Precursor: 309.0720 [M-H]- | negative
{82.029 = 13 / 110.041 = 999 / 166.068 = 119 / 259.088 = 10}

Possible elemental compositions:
C8H15ClN6O5 (+0.1 ppm), C14H15FN2O3S (+1.7 ppm), C9H13F3N6OS (-10.0 ppm); 64 CHNOPSFCl formulas within 10 ppm
Based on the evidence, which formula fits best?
C14H15FN2O3S
Can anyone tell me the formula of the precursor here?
C14H14FN2O3S-
Unsaturation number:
8
Annotated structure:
Cc1cc(CS(=O)C(C)C(=O)Nc2ccccc2F)no1
MS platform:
Bruker timsTOF Pro 2
Collision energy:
20 eV
Collision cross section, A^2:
168.3
